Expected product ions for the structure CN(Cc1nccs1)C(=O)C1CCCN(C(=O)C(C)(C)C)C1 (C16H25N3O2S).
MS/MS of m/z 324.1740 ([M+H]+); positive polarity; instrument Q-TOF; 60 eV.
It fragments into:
168.1386[4] <C10H18NO+>
129.0495[7] <C5H9N2S+>
112.0766[22] <C6H10NO+>
110.0609[12] <C6H8NO+>
98.0066[17] <C4H4NS+>
86.0070[100] <C3H4NS+>
84.0818[56] <C5H10N+>
82.0663[4] <C5H8N+>
